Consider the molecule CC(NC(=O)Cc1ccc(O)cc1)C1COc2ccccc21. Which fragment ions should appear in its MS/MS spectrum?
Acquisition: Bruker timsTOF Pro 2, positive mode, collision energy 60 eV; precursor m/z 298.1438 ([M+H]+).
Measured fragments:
**major** 91.055 [C7H7+] 107.050 [C7H7O+]
**moderate** 77.039 [C6H5+]
**minor** 79.055 [C6H7+] 103.055 [C8H7+] 119.086 [C9H11+] 128.062 [C10H8+] 131.050 [C9H7O+] 132.057 [C9H8O+]
